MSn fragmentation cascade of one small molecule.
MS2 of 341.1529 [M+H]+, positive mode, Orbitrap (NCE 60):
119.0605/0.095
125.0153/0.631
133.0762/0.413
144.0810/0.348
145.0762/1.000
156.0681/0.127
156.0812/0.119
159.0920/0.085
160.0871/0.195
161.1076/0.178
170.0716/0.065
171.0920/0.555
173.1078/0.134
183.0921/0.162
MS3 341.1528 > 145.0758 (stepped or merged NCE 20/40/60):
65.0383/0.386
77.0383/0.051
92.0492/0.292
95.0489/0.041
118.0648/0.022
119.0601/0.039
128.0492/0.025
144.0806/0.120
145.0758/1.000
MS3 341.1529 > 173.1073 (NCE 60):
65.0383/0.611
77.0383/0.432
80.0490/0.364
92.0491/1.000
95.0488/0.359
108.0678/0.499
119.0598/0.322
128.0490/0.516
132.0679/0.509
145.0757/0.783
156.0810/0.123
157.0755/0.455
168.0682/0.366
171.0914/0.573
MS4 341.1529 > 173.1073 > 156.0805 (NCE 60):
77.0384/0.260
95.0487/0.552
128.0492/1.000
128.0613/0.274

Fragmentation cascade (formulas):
C19H22ClN4+ -(C10H13ClN2)-> C9H9N2+
C19H22ClN4+ -(C8H9ClN2)-> C11H13N2+ -(H3N)-> C11H10N+
FORMULA: C19H21ClN4
SMILES: N1CCC2(CC1)Nc1ccccc1NC2=NCc1cccc(Cl)c1
NAME: Liproxstatin-1
